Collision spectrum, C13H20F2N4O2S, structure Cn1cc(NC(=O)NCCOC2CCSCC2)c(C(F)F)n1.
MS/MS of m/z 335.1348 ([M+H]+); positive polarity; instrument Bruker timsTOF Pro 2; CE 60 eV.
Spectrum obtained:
intense [over 30%] | 101.042 [C5H9S+] 128.062 151.061 [C6H7N4O+] 154.042
moderate [5 to 30%] | 142.054 149.048 150.069 177.078
Collision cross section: 177.7
